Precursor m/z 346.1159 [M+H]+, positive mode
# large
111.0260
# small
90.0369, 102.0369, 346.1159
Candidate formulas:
C10H18F3N5O3S (+1.1 ppm), C16H19N5S2 (+1.3 ppm), C13H20FN5OS2 (-2.0 ppm), C21H13F2N3 (+2.5 ppm), C14H21FN3O2PS (+2.9 ppm); 36 CHNOPSFCl formulas within 5 ppm
Molecular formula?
C16H19N5S2
Which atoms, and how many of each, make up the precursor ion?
C16H20N5S2+
Structural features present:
secondary amine; thioether; benzene ring; thiophene
Proposed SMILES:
S(CCCNCc1sccc1C)c1nnnn1-c1ccccc1
Name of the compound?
N-[(3-methylthiophen-2-yl)methyl]-3-[(1-phenyl-1H-tetrazol-5-yl)sulfanyl]propan-1-amine
Instrument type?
Orbitrap ID-X
Energy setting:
20% (normalized)
